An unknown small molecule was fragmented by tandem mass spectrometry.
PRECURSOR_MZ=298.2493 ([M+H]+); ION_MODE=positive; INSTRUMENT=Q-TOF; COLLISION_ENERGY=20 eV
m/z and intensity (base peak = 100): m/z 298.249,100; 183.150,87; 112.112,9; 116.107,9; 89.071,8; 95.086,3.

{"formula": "C16H31N3O2", "smiles": "CNCC(=O)NCC1(N2CCOC(C)(C)C2)CCCCC1"}
